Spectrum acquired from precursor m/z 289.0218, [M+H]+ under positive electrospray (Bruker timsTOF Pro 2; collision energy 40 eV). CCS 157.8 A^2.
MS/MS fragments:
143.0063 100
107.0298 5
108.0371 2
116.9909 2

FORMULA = C11H10ClFN2O2S
FRAGMENTS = 143.0063 C7H5ClF+, 107.0298 C7H4F+
GROUPS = sulfone, benzene ring, imidazole, aryl fluoride, aryl chloride
SMILES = CS(=O)(=O)c1nccn1Cc1cc(Cl)ccc1F
